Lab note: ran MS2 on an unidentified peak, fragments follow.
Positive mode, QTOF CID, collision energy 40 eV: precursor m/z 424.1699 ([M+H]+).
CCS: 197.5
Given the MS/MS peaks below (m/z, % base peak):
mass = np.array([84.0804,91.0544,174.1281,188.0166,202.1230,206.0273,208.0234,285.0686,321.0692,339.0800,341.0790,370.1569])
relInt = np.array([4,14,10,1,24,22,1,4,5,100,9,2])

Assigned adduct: [M+H]+. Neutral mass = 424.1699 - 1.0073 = 423.1626 Da.
Elemental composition C23H25N3O3S (+2.3 ppm, RDBE 13), picked from 160 formulas within 10 ppm.
Product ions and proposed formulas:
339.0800 C18H15N2O3S+, loss of piperidine (C5H11N)
321.0692 C18H13N2O2S+, loss of C5H13NO
285.0686 C15H13N2O2S+, loss of C8H13NO
206.0273 C10H8NO2S+, loss of C13H18N2O
202.1230 C13H16NO+, loss of C10H10N2O2S
174.1281 C12H16N+, loss of C11H10N2O3S
91.0544 C7H7+, loss of C16H19N3O3S; benzyl/tropylium
Matched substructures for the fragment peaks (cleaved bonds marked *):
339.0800 *C(=O)c1ccc(CNC(=O)c2ccc3c(c2)NC(=O)CCS3)cc1
206.0273 *C(=O)c1ccc2c(c1)NC(=O)CCS2
202.1230 *Cc1ccc(C(=O)N2CCCCC2)cc1
91.0544 *Cc1ccc(*)cc1
Candidate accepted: O=C1CCSc2ccc(C(=O)NCc3ccc(C(=O)N4CCCCC4)cc3)cc2N1, C23H25N3O3S.
